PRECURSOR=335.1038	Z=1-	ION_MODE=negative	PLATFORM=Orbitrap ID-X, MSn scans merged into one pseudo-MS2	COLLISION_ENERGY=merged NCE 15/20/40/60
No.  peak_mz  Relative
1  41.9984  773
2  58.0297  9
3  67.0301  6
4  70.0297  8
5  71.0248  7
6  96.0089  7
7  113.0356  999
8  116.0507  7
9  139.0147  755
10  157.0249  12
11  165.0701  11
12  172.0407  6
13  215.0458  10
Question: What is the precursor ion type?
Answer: [M-H]-
Question: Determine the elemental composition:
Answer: C19H16N2O4
Question: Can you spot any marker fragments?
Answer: 41.9984 = cyanate
Question: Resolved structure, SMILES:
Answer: N#CCC(NC(=O)OCC1c2ccccc2-c2ccccc21)C(=O)O
